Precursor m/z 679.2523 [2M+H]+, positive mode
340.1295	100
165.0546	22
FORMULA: C18H17N3O4
SMILES: COc1ccc(C(=O)Nc2cccc(-c3nnc(C)o3)c2)c(OC)c1
NAME: 2,4-dimethoxy-N-[3-(5-methyl-1,3,4-oxadiazol-2-yl)phenyl]benzamide
INSTRUMENT: Bruker timsTOF Pro 2
COLLISION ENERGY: 40 eV
CCS: 258.2
